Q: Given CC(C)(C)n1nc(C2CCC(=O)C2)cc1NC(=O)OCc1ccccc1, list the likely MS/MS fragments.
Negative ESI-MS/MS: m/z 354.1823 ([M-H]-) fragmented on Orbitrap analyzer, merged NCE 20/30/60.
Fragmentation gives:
Mass:
41.9980 107.0494 131.0608 246.1238 354.1812
rel_int:
24.4 20.2 13.8 100.0 68.2
label:
[CNO-] - [C8H7N2-] [C13H16N3O2-] [C20H24N3O3-]
